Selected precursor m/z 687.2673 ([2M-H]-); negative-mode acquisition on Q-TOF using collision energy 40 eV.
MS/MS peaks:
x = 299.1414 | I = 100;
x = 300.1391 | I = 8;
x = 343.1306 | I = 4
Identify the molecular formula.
C18H20N2O5
For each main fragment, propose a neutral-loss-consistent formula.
343.1306 C18H19N2O5-, 299.1414 C17H19N2O3-
Putative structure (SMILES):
CCC(C)(C)NC(=O)c1ccc(NC(=O)c2ccc(C(=O)O)o2)cc1
